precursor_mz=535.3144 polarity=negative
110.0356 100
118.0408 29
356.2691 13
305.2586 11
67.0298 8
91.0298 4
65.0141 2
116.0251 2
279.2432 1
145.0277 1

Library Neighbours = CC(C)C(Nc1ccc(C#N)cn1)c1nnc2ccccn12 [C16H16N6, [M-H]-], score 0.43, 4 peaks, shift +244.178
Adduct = [M+HCOO]-
Neutral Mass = 490.3155
Candidate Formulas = C21H45F3N4O3S (-0.5 ppm), C26H42N4O5 (+1.4 ppm), C31H45ClF2 (-3.2 ppm), C26H51ClN2S2 (-4.1 ppm); 44 CHNOPSFCl formulas within 5 ppm
Formula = C26H42N4O5
Fragments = 356.2691 C22H34N3O-, 118.0408 C6H4N3-, 110.0356 C4H4N3O-, 91.0298 C5H3N2-, 67.0298 C3H3N2-
Groups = amide, alcohol, nitrile, pyrimidine, long alkyl chain
Name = Sapacitabine
Smiles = CCCCCCCCCCCCCCCC(=O)Nc1ccn(C2OC(CO)C(O)C2C#N)c(=O)n1
Instrument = Orbitrap ID-X
Collision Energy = NCE 60%
